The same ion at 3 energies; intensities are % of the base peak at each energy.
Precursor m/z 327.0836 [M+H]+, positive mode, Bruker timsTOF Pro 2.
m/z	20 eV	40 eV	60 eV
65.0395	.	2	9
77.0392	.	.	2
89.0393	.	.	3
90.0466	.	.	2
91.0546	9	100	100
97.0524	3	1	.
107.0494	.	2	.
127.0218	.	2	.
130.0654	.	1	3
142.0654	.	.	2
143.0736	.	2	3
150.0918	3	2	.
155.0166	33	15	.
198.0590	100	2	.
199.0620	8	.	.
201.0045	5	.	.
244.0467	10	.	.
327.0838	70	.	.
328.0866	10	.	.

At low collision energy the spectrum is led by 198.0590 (C9H12NO2S+); at high energy, 91.0546 (C7H7+) takes over.
Fragment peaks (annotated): 198.0590 C9H12NO2S+, 155.0166 C7H7O2S+, 91.0546 C7H7+
MolecularFormula: C14H18N2O3S2
Suggested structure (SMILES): Cc1cc(CSCc2cccc(S(=O)(=O)N(C)C)c2)no1
